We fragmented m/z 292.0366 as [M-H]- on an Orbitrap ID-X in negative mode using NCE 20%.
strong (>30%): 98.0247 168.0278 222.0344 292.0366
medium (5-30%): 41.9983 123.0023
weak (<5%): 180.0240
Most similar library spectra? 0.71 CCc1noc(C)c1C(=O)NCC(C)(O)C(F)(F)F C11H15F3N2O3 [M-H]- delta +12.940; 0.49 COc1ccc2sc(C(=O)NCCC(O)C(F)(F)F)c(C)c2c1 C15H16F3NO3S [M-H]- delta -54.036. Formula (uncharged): C10H10F3N3O2S. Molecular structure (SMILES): CC(O)(CNC(=O)c1csc2cncn12)C(F)(F)F.
